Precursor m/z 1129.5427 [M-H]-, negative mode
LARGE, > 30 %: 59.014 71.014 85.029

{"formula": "C55H86O24", "class": "Lipids and lipid-like molecules > Prenol lipids > Terpene glycosides", "np_class": "Terpenoids; Triterpenoids; Oleanane triterpenoids", "smiles": "OC1C(OC2C(C(=O)O)OC(OC3CCC4(C)C(CCC5(C)C4CC=C4C6CC(C)(C)C(OC(=O)C(C)=CC)C(OC(C)=O)C6(CO)C(O)CC45C)C3(C)CO)C(OC3OC(CO)C(O)C(O)C3O)C2O)OC(CO)C(O)C1O", "name": "beta-Escin", "main_genus": "Aesculus", "instrument": "Orbitrap ID-X", "collision_energy": "60% (normalized)"}
